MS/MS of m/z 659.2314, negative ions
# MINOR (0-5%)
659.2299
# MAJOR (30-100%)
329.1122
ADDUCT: [2M-H]-
FORMULA: C15H17F3N2O3
FRAGMENTS: 329.1122 C15H16F3N2O3-
INSTRUMENT: Bruker timsTOF Pro 2
COLLISION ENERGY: 20 eV
CCS: 243.3
